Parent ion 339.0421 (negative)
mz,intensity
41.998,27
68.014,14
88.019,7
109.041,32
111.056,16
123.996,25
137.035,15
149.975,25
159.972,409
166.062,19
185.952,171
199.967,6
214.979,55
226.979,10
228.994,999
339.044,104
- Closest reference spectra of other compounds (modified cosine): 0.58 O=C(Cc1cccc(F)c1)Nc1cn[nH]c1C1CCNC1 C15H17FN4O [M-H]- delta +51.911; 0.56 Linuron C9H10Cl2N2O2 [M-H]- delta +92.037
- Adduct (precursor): [M-H]-
- Predicted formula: C14H14Cl2N4O2
- PRECURSOR_FORMULA: C14H13Cl2N4O2-
- Neutral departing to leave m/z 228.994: C5H6N2O
- Structure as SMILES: Cc1noc(C2CN(CC(=O)Nc3ccc(Cl)c(Cl)c3)C2)n1
- Which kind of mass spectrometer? Orbitrap ID-X, MSn scans merged into one pseudo-MS2
- Collision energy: stepped or merged NCE 20/30/40/60
